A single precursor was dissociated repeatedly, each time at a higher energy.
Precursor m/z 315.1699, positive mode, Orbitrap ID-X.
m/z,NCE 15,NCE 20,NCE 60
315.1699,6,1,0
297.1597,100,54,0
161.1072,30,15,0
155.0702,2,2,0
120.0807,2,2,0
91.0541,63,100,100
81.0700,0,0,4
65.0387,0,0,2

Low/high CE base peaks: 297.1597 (C18H21N2O2+) / 91.0541 (C7H7+).
{"adduct": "[M+H]+", "fragments": "297.1597 C18H21N2O2+; 161.1072 C10H13N2+; 91.0541 C7H7+", "formula": "C18H22N2O3", "smiles": "N#CCCN(Cc1ccccc1)C(=O)C1CCCCC1C(=O)O"}
